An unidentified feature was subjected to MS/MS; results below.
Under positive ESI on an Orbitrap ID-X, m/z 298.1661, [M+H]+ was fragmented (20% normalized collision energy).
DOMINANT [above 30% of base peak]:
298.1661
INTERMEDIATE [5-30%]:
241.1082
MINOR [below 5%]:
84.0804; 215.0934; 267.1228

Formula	C16H19N5O
Groups	tertiary amine, aniline nitrogen, benzene ring, piperazine
Smiles	CN1CCN(c2cc3c(nn2)Oc2ccccc2N3C)CC1
Name	Pipofezine
